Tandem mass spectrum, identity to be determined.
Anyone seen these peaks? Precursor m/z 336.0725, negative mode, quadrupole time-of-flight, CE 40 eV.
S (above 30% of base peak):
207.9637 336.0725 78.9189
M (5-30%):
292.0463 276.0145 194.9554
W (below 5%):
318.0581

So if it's [M-H]-, the molecule itself is 336.0725 + 1.0073 = 337.0798 Da.
The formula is C15H20BrN3O (+2.4 ppm, RDBE 7).
Formulas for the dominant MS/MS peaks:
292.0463 C13H15BrN3-, loss of C2H4O
276.0145 C12H11BrN3-, loss of C3H8O
207.9637 C8H5BrN2-, loss of C7H14NO
194.9554 C7H4BrN2-, loss of C8H15NO
78.9189 Br-, loss of C15H19N3O; bromide
Annotation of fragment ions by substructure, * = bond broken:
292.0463 *CC1CCCN1Cc1nc2cc(Br)ccc2[nH]1
276.0145 *C1CCCN1Cc1nc2cc(Br)ccc2[nH]1
207.9637 *Cc1nc2cc(Br)ccc2[nH]1
194.9554 *c1nc2cc(Br)ccc2[nH]1
Match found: C15H20BrN3O / CC(O)CC1CCCN1Cc1nc2cc(Br)ccc2[nH]1
